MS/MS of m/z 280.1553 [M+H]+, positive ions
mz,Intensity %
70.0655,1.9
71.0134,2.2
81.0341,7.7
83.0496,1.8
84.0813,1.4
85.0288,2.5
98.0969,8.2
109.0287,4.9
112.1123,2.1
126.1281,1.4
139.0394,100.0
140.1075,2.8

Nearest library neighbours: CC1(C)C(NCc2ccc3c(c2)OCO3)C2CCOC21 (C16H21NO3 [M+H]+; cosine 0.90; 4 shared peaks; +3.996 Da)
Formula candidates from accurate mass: C15H21NO4 (+3.5 ppm), C13H23F2NOS (+4.2 ppm), C10H22ClN5O2 (+6.5 ppm), C12H25NO4S (-8.6 ppm), C10H19F2N5O2 (-9.5 ppm); 15 CHNOPSFCl formulas within 10 ppm
Based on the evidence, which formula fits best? C15H21NO4
Inferred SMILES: Cc1cc(=O)c(OCC(=O)N2CC(C)CC(C)C2)co1
Instrument: Bruker timsTOF Pro 2
Which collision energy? 60 eV
